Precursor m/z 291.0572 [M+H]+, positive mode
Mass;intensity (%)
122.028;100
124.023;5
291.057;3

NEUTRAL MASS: 290.0492
FORMULA: C11H15ClN2O3S
FRAGMENTS: 122.028 C3H8NO2S+
SMILES: Cc1cc(Cl)ccc1NC(=O)CN(C)S(C)(=O)=O
INSTRUMENT: Bruker timsTOF Pro 2
COLLISION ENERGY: 20 eV
CCS: 162.4
